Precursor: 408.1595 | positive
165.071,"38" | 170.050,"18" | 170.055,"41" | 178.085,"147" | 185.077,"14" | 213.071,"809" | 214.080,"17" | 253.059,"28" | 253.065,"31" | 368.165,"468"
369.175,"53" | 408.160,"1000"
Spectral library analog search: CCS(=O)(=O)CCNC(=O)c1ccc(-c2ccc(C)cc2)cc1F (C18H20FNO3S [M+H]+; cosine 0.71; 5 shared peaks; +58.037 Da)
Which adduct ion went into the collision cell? [M+Na]+
Neutral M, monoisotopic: 385.1689
Suggest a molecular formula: C22H24FNO4
Exam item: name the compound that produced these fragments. 3-(1-{3-fluoro-4'-methyl-[1,1'-biphenyl]-4-yl}-N-(oxan-4-yl)formamido)propanoic acid
Give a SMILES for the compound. Cc1ccc(-c2ccc(C(=O)N(CCC(=O)O)C3CCOCC3)c(F)c2)cc1
MS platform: Bruker timsTOF Pro 2
Which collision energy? stepped 20/40/60 eV
CCS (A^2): 206.4
